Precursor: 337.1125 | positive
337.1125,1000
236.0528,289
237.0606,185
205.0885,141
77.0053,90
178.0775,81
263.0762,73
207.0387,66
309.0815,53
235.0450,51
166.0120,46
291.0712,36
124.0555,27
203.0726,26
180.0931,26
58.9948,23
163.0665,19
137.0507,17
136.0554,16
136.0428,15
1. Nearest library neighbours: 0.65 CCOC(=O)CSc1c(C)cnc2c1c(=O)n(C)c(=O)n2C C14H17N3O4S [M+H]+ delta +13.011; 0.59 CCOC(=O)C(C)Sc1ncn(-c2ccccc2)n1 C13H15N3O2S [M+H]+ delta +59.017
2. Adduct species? [M+H]+
3. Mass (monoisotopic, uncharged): 336.1056
4. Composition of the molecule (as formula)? C15H17FN4O2S
5. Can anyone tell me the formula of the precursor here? C15H18FN4O2S+
6. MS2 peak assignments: 237.0606 C10H10FN4S+, 205.0885 C10H10FN4+, 77.0053 C2H5OS+
7. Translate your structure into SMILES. c1(SC(C)C(=O)OCC)nnc2n1CCN2c1ccc(F)cc1
8. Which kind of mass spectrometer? Orbitrap ID-X
9. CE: NCE 20/45/60 merged
